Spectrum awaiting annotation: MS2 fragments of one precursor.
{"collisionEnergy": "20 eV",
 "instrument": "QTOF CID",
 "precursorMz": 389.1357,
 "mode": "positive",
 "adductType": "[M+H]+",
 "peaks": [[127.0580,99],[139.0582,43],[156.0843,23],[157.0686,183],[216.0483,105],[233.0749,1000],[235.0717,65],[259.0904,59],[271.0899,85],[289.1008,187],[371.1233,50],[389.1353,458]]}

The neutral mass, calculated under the [M+H]+ assumption, is 389.1357 - 1.0073 = 388.1284 Da.
Formula: C20H24N2O2S2, +1.3 ppm, RDBE 10 (one of 147 candidates at 10 ppm).
Annotated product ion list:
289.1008 C15H17N2O2S+, loss of C5H8S
271.0899 C15H15N2OS+, loss of C5H10OS
259.0904 C14H15N2OS+, loss of C6H10OS
233.0749 C12H13N2OS+, loss of C8H12OS
216.0483 C12H10NOS+, loss of C8H15NOS
157.0686 C8H13OS+, loss of C12H12N2OS
127.0580 C7H11S+, loss of C13H14N2O2S
Suggested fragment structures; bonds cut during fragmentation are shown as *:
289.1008 *OCCC(*)NC(=O)c1csc(Cc2ccc(C)cc2)n1
233.0749 *NC(=O)c1csc(Cc2ccc(C)cc2)n1
216.0483 *C(=O)c1csc(Cc2ccc(C)cc2)n1
157.0686 *C1CCOC2(CCSC2)C1
In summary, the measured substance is Cc1ccc(Cc2nc(C(=O)NC3CCOC4(CCSC4)C3)cs2)cc1, of composition C20H24N2O2S2.
